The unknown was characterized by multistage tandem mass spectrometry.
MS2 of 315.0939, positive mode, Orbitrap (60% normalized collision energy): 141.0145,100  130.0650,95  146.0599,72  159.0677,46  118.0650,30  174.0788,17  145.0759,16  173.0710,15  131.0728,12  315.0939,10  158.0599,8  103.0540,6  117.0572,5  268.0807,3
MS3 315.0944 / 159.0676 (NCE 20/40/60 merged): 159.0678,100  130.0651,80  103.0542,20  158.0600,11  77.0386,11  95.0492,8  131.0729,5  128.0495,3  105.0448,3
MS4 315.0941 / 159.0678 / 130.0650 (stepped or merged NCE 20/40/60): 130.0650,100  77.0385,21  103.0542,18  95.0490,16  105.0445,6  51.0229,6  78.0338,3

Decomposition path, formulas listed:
C17H13F2N2O2+, minus C7H4F2NO gives C10H9NO+, minus CHO gives C9H8N+
Adduct	[M+H]+
Formula	C17H12F2N2O2
Smiles	O=C(NCc1ccnc(-c2ccco2)c1)c1c(F)cccc1F
